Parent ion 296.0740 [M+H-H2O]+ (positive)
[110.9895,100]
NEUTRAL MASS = 313.0773
FORMULA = C17H15NO3S
FRAGMENTS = 110.9895 C5H3OS+
GROUPS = amide; alcohol; benzene ring; furan; thiophene
SMILES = O=C(NCC(O)c1ccc(-c2ccco2)cc1)c1cccs1
INSTRUMENT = Orbitrap ID-X
COLLISION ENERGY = NCE 60%
